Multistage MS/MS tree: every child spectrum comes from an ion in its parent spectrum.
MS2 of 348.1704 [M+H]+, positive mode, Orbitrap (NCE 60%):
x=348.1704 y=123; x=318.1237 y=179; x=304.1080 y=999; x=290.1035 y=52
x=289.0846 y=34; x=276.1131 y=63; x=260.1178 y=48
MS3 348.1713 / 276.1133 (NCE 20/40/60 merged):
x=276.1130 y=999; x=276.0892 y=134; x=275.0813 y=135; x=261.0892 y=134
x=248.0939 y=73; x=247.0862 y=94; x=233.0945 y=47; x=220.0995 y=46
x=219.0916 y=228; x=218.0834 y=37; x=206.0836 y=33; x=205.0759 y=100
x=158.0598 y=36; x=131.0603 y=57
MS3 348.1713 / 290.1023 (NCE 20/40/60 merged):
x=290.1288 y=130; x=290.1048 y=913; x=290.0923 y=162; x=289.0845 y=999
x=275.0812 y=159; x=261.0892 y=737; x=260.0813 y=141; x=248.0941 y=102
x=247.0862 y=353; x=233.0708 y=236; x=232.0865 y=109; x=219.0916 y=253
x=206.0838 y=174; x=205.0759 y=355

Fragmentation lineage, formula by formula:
C21H22N3O2+, minus C4H8O gives C17H14N3O+
Elemental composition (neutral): C21H21N3O2
State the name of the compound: Coumarin 30
Identify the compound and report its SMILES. CCN(CC)c1ccc2cc(-c3nc4ccccc4n3C)c(=O)oc2c1
